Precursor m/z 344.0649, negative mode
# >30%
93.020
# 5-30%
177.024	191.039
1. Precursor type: [M-H]-
2. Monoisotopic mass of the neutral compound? 345.0718
3. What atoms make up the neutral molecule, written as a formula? C15H15N5OS2
4. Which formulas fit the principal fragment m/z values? 177.024 C7H5N4S-
5. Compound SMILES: C1CC1N(Cc1ccsc1)C(=O)c1sc(-c2nnc[nH]2)nc1C
6. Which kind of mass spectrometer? Bruker timsTOF Pro 2
7. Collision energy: 60 eV
8. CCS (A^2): 254.9
